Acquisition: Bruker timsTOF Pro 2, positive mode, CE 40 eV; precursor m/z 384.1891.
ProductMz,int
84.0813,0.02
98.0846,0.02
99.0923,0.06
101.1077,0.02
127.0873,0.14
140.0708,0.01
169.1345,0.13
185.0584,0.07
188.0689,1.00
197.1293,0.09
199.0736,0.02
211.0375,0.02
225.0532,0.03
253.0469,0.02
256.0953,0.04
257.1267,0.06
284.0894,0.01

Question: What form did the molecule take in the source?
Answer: [M+H]+
Question: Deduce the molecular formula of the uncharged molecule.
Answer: C19H24F3N3O2
Question: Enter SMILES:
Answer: CC1CN(C(=O)C2CCC(=O)N(C)C2c2ccc(C(F)(F)F)cc2)CCN1
Question: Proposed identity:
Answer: 1-methyl-5-(3-methylpiperazine-1-carbonyl)-6-[4-(trifluoromethyl)phenyl]piperidin-2-one
